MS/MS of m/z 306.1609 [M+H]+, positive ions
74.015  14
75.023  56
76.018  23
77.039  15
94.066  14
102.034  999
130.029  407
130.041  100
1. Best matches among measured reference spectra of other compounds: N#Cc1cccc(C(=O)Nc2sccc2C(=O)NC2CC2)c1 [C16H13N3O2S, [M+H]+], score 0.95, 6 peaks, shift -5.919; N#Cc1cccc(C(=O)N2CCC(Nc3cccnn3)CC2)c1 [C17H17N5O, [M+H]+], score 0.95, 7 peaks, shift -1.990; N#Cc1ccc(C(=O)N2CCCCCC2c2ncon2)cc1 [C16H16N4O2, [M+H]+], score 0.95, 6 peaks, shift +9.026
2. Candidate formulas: C13H24ClF4N (+0.9 ppm), C19H19N3O (+2.7 ppm), C14H19F4N3 (+6.9 ppm), C15H25ClFNO2 (-7.1 ppm), C10H22F3N3O4 (-8.6 ppm); 22 CHNOPSFCl formulas within 10 ppm
3. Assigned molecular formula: C19H19N3O
4. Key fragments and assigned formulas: 130.029 C8H4NO+; 102.034 C7H4N+; 75.023 C6H3+
5. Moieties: amide, aniline nitrogen, nitrile, benzene ring, piperidine
6. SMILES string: N#Cc1ccc(C(=O)N2CCC(Nc3ccccc3)CC2)cc1
7. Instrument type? Bruker timsTOF Pro 2
8. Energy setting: 60 eV
9. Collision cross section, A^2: 177.5
